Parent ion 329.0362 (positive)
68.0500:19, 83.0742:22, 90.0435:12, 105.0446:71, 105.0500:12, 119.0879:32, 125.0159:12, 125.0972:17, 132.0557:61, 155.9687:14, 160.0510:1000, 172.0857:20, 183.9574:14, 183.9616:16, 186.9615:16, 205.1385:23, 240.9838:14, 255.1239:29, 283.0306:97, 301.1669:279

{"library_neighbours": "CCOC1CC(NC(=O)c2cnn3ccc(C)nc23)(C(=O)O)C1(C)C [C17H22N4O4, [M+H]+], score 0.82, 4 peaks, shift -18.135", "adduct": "[M+H]+", "neutral_mass": "328.0285", "formula": "C13H13ClN2O4S", "fragments": "283.0306 C12H12ClN2O2S+", "groups": "carboxylic acid, nitrile, sulfonamide, benzene ring, aryl chloride", "smiles": "CC1(C)CN(S(=O)(=O)c2ccc(Cl)cc2C#N)C1C(=O)O", "instrument": "Bruker timsTOF Pro 2", "collision_energy": "20/40/60 eV combined", "ccs": "174.4"}
